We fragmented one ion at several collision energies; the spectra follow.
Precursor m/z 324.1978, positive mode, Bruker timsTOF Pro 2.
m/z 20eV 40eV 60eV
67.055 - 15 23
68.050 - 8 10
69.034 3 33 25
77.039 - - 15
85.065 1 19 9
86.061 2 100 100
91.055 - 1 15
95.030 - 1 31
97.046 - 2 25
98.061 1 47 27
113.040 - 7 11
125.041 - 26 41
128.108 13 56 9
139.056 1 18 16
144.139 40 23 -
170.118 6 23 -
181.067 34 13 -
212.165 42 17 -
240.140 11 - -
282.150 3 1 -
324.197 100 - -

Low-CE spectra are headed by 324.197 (C18H27FNO3+); high-CE spectra are headed by 86.061 (C4H8NO+).
Adduct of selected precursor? [M+H]+. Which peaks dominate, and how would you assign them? 240.140 C13H19FNO2+; 212.165 C12H22NO2+; 181.067 C10H10FO2+; 170.118 C9H16NO2+; 144.139 C8H18NO+; 139.056 C8H8FO+; 128.108 C7H14NO+; 125.041 C7H6FO+. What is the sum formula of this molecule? C18H26FNO3. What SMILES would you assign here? CC(C)N(C(=O)CCCOc1ccccc1F)C1CCOCC1.
